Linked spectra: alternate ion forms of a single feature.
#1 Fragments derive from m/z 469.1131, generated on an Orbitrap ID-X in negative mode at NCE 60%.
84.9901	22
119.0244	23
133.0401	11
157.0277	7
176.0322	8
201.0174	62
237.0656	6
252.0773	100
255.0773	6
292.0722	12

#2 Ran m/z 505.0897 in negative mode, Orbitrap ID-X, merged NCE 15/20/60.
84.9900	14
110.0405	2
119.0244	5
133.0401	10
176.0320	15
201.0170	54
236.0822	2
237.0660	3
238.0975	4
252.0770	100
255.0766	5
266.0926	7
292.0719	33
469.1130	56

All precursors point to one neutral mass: 470.1204 from 469.1131 as [M-H]-; 470.1203 from 505.0897 as [M+Cl]-.
- What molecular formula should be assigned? C23H17F3N4O4
- Assign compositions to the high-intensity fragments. from the [M-H]- precursor, 292.0722 C16H10N3O3-; 252.0773 C14H10N3O2-; 201.0174 C9H4F3O2-; 84.9901 CF3O-
- Structure, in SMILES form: O=C(Cn1c(=O)n(Cc2ccccc2)c(=O)c2ncccc21)Nc1ccc(OC(F)(F)F)cc1
- Which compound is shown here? 2-{3-benzyl-2,4-dioxo-1H,2H,3H,4H-pyrido[3,2-d]pyrimidin-1-yl}-N-[4-(trifluoromethoxy)phenyl]acetamide
